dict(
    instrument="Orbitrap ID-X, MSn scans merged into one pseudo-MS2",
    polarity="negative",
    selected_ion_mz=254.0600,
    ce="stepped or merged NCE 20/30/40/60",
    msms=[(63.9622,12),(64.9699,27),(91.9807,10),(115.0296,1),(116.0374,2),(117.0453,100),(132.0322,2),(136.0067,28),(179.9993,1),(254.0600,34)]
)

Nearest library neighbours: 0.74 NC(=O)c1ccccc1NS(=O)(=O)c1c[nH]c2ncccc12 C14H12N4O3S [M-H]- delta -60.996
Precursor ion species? [M-H]-
Which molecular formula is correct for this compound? C10H13N3O3S
Structural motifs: alcohol, sulfonamide, pyridine
Structure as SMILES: CC(O)CNS(=O)(=O)c1c[nH]c2ncccc12
